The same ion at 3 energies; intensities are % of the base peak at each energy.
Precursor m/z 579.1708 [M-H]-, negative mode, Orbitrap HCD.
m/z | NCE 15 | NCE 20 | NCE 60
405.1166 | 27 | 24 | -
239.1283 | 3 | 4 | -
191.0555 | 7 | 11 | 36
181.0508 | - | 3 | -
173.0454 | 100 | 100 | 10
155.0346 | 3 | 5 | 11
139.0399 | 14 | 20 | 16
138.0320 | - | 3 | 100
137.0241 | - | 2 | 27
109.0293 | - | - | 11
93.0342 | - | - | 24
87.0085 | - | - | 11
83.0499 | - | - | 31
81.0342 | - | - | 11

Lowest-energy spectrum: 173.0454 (C7H9O5-) on top. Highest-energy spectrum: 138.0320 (C7H6O3-) on top.
Fragments	191.0555 C7H11O6-; 173.0454 C7H9O5-; 155.0346 C7H7O4-; 139.0399 C7H7O3-; 138.0320 C7H6O3-; 137.0241 C7H5O3-; 109.0293 C6H5O2-; 93.0342 C6H5O-
Formula	C27H32O14
Class	Carbohydrates and carbohydrate conjugates
Smiles	c1cc(OC2OC(COC(=O)c3ccccc3)C(O)C(O)C2O)c(COC(=O)C2(O)C(O)CCC(O)C2O)cc1O
